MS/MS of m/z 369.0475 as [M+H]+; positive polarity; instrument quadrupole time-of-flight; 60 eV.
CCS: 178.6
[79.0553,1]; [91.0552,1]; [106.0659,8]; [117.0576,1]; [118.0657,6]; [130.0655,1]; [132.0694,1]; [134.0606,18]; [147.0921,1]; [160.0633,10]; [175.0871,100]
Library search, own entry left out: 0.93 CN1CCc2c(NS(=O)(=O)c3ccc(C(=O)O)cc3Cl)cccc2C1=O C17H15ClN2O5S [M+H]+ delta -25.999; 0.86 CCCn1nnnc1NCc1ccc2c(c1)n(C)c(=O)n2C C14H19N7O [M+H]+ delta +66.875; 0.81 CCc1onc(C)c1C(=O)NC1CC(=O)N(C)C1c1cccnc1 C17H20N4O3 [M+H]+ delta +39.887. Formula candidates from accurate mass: C16H14ClFN2O3S (+1.2 ppm), C10H9FN10OS2 (+4.3 ppm), C22H9FN2OS (-4.7 ppm); 182 CHNOPSFCl formulas within 10 ppm. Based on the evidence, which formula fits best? C16H14ClFN2O3S. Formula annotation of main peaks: 175.0871 C10H11N2O+, 160.0633 C9H8N2O+, 134.0606 C8H8NO+. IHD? 10. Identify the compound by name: 2-chloro-5-fluoro-N-(2-methyl-1-oxo-1,2,3,4-tetrahydroisoquinolin-5-yl)benzene-1-sulfonamide. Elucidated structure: c1(Cl)ccc(F)cc1S(=O)(=O)Nc1cccc2c1CCN(C)C2=O.
